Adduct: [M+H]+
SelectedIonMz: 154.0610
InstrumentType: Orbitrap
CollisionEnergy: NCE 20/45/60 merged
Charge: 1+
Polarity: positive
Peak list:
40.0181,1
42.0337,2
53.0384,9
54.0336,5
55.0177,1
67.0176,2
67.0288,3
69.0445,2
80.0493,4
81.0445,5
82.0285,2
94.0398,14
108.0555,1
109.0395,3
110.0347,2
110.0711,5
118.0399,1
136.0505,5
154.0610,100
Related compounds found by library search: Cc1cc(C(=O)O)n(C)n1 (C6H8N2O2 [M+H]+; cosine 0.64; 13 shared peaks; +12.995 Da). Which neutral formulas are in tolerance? C6H7N3O2 (-0.7 ppm). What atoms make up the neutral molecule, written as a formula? C6H7N3O2. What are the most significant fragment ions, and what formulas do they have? 136.0505 C6H6N3O+, 110.0711 C5H8N3+, 109.0395 C5H5N2O+, 94.0398 C4H4N3+, 81.0445 C4H5N2+. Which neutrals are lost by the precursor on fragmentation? H2O (water) to 136.0505, CO2 (carbon dioxide) to 110.0711. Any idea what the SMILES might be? O=C(O)c1cnn2c1NCC2.
